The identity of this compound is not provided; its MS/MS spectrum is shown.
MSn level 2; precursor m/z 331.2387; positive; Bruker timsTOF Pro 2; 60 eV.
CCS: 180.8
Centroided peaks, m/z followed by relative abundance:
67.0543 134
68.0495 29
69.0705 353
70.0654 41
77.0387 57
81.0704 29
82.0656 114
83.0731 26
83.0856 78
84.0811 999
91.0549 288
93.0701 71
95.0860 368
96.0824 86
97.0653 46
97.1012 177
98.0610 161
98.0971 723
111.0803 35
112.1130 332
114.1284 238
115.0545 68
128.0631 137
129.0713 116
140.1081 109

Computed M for [M+H]+: 331.2387 - 1.0073 = 330.2314
Note: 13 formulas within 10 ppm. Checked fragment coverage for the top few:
C13H30N8S 0.0 ppm, 90%
C20H30N2O2 +2.1 ppm, 100%
C13H27FN8O +6.8 ppm, 96%
C15H28F2N6 -8.9 ppm, 93%
In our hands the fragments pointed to C20H30N2O2: +2.1 ppm, RDBE 7.
Explaining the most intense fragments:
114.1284 C7H16N+, loss of C13H15NO2
112.1130 C7H14N+, loss of C13H17NO2
98.0971 C6H12N+, loss of C14H19NO2
98.0610 C5H8NO+, loss of C15H23NO
97.1012 C7H13+, loss of C13H18N2O2
95.0860 C7H11+, loss of C13H20N2O2
91.0549 C7H7+, loss of C13H24N2O2
84.0811 C5H10N+, loss of C15H21NO2
69.0705 C5H9+, loss of C15H22N2O2
Bond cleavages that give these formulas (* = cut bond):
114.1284 *N1CCCC(C)CC1
112.1130 *N1CCCC(C)CC1
98.0971 *C1CCCN(*)CC1
97.1012 *CCCC(C)CC*
With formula C20H30N2O2, the structure that explains the spectrum is N1(C(=O)NCC2(c3ccccc3)CCOCC2)CCCC(C)CC1.
